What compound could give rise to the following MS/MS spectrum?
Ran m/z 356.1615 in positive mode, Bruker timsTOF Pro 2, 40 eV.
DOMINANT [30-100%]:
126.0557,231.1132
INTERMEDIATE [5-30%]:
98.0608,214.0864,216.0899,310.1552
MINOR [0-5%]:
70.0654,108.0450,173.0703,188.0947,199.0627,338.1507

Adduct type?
[M+H]+
Elemental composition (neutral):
C19H21N3O4
SMILES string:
COc1cc(OC)cc(-c2cccc(NC(=O)C3CCNC(=O)C3)n2)c1
Library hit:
N-[6-(3,5-dimethoxyphenyl)pyridin-2-yl]-2-oxopiperidine-4-carboxamide
